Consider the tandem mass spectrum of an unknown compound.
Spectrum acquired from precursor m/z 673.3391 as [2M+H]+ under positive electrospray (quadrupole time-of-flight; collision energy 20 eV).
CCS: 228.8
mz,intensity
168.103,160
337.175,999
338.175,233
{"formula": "C15H23F3N2O3", "smiles": "CC(C)C(=O)N1CCCC1C(=O)N1CCCC1C(O)C(F)(F)F"}
